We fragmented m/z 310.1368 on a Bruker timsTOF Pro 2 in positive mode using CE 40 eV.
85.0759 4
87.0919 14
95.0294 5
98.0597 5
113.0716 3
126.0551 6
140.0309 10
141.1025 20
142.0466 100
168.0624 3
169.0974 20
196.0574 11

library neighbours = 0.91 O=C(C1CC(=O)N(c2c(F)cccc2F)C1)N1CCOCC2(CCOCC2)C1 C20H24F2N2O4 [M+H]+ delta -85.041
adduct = [M+H]+
neutral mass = 309.1289
candidate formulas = C7H19ClF3N7O (+1.1 ppm), C18H19N3S (-1.4 ppm), C15H17F2N3O2 (+2.1 ppm); 31 CHNOPSFCl formulas within 10 ppm
formula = C15H17F2N3O2
name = 1-(2,4-difluorophenyl)-4-(piperazine-1-carbonyl)pyrrolidin-2-one
smiles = O=C(C1CC(=O)N(c2ccc(F)cc2F)C1)N1CCNCC1
